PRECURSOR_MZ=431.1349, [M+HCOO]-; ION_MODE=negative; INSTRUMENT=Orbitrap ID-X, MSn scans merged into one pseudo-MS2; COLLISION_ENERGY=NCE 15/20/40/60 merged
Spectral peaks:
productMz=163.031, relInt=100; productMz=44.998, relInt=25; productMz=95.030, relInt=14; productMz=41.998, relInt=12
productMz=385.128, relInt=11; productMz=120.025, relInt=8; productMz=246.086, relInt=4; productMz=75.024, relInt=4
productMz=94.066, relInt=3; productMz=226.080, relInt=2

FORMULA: C17H18F4N4O2
NEUTRAL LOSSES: CH2O2 (formic acid from the adduct) to 385.128
DIAGNOSTIC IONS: 41.998 = cyanate
NAME: 1-{[5-(4-fluorophenyl)-1,2,4-oxadiazol-3-yl]methyl}-N-(2,2,2-trifluoroethyl)piperidine-4-carboxamide
SMILES: O=C(NCC(F)(F)F)C1CCN(Cc2noc(-c3ccc(F)cc3)n2)CC1
